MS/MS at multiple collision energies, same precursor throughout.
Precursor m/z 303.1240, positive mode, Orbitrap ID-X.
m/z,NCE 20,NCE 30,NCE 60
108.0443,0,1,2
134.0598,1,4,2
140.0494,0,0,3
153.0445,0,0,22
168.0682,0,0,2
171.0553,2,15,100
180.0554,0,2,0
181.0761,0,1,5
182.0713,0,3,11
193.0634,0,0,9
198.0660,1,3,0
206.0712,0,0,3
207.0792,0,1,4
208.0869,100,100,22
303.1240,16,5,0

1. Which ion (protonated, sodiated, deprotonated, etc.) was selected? [M+H]+
2. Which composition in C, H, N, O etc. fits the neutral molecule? C18H14N4O
3. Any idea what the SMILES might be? N#Cc1cc(N2CC(Oc3ccncc3)C2)nc2ccccc12
